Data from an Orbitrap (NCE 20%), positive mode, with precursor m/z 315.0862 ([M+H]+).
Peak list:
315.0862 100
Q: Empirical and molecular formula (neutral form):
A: C17H14O6
Q: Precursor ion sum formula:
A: C17H15O6+
